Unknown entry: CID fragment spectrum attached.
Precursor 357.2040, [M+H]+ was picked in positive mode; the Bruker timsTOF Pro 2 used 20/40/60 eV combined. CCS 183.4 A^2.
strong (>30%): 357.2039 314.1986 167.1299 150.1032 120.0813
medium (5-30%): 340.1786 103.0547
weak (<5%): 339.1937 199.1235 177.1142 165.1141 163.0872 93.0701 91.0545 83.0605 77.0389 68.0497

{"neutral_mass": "356.1961", "precursor_ion": "C18H25N6O2+", "fragments": "314.1986 C17H24N5O+; 150.1032 C8H12N3+; 120.0813 C8H10N+", "neutral_losses": "CHNO (isocyanic acid) to 314.1986", "diagnostic_ions": "120.0813 = phenylalanine immonium", "formula": "C18H24N6O2", "rdbe": "10", "groups": "amide, urea, benzene ring", "smiles": "O=C(N)NC(Cc1ccccc1)C(=O)NC1CCCn2nc(CC)nc21"}
